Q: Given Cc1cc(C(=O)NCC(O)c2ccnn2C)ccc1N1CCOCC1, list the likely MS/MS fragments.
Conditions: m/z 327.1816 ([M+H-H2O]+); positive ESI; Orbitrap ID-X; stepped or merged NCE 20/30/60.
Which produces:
m/z height annotation
204.102 1000 C12H14NO2+
327.179 138
105.070 62
132.081 55 C9H10N+
117.057 51 C8H7N+
176.107 34 C11H14NO+
91.054 30 C7H7+
118.065 26 C8H8N+
146.096 24 C10H12N+
133.088 21 C9H11N+
79.054 20
